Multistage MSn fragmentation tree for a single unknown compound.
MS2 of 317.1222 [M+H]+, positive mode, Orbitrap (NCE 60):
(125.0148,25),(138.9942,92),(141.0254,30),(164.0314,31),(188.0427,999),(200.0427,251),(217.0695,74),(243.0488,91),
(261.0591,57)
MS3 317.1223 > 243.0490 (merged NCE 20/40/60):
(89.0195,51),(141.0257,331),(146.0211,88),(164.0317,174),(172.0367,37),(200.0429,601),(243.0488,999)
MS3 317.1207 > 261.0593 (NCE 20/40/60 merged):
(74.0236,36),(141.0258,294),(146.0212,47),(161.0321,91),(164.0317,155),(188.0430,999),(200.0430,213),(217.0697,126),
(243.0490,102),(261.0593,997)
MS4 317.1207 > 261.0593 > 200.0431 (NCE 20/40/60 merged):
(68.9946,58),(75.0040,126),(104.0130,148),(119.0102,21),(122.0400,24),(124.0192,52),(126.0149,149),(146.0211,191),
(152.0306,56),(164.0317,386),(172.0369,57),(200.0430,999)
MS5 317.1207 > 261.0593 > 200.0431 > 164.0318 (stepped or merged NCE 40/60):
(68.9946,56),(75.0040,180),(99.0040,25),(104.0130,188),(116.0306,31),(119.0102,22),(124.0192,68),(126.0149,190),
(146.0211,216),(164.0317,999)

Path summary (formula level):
C13H16F3N4O2+ -(C4H10O)-> C9H6F3N4O+
C13H16F3N4O2+ -(C4H8)-> C9H8F3N4O2+ -(CH3NO2)-> C8H5F3N3+
Q: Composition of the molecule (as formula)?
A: C13H15F3N4O2
Q: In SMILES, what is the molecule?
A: CC(C)(C)OC(=O)NCc1nnc2cc(C(F)(F)F)ccn12
